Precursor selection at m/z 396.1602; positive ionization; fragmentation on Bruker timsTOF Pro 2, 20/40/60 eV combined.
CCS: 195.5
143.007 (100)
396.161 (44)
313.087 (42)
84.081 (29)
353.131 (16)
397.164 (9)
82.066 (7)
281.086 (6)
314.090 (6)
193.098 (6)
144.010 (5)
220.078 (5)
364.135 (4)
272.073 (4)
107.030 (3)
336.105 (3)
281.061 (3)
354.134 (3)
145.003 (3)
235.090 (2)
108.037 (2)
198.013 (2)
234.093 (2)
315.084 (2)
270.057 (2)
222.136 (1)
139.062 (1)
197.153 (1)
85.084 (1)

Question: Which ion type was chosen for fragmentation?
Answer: [M+H]+
Question: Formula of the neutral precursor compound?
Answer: C18H23ClFN5O2
Question: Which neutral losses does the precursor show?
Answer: CH4O (methanol) to 364.135
Question: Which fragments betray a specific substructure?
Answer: 84.081 = tetrahydropyridinium (piperidine type)
Question: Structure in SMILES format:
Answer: COCCN(Cc1ccc(F)cc1Cl)C(=O)c1cn(C2CCNCC2)nn1
